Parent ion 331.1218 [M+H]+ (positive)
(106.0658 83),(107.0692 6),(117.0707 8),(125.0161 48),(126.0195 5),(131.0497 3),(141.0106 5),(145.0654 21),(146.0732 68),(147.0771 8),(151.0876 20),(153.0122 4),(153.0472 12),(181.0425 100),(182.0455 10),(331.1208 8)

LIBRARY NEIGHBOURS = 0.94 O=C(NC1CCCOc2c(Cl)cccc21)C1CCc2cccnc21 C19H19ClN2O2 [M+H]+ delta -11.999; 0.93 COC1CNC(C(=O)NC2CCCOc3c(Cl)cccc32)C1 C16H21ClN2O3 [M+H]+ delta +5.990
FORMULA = C18H19ClN2O2
FRAGMENTS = 181.0425 C10H10ClO+; 153.0472 C9H10Cl+; 153.0122 C8H6ClO+; 145.0654 C10H9O+; 141.0106 C7H6ClO+; 125.0161 C7H6Cl+; 117.0707 C9H9+; 106.0658 C7H8N+
RDBE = 10
SMILES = O=C(CCc1ccncc1)NC1CCCOc2cc(Cl)ccc21
NAME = N-(8-chloro-2,3,4,5-tetrahydro-1-benzoxepin-5-yl)-3-(pyridin-4-yl)propanamide
INSTRUMENT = Bruker timsTOF Pro 2
COLLISION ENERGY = 40 eV
